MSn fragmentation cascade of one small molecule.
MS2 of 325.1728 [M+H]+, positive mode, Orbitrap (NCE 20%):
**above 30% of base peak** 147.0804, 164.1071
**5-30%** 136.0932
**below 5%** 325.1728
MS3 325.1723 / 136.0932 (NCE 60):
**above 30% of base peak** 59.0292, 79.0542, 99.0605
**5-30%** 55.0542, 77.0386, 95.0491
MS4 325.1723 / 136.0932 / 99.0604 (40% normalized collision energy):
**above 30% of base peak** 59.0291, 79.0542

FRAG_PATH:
C17H23F2N2O2+, minus C11H11NO2 gives C6H12F2N+, minus FH4N gives C6H8F+
FORMULA: C17H22F2N2O2
SMILES: O=C(NCC1CCOc2ccccc21)NC1CCC(F)(F)CC1
